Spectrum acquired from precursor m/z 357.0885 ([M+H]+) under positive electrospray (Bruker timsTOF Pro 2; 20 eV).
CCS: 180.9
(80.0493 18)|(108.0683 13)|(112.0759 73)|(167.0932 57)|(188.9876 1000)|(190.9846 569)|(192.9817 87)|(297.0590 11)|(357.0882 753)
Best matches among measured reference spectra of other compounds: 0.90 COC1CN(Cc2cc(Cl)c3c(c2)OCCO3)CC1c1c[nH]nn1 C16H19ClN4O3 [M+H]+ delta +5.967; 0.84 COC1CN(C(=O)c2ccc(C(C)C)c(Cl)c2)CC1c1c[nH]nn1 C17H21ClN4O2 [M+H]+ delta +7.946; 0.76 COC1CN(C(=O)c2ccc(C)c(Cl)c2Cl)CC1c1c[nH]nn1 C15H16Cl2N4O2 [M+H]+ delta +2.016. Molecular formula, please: C15H18Cl2N4O2. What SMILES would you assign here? COc1cc(Cl)c(CN2CC(OC)C(c3c[nH]nn3)C2)cc1Cl.
